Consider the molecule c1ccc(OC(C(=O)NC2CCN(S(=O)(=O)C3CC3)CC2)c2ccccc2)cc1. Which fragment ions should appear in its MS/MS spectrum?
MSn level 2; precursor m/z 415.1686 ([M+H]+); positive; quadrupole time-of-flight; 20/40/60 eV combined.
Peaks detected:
321.1274,65 C16H21N2O3S+
293.1324,100 C15H21N2O2S+
205.1009,23
188.0743,45 C8H14NO2S+
186.0588,83 C8H12NO2S+
183.0809,26 C13H11O+
160.0431,12 C6H10NO2S+
146.0968,29 C10H12N+
134.0274,54 C4H8NO2S+
124.1125,12
106.0657,8 C7H8N+
105.0010,12 C3H5O2S+
91.0548,15 C7H7+
84.0814,6 C5H10N+
82.0658,10 C5H8N+
80.0502,8 C5H6N+
CCS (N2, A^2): 196.1
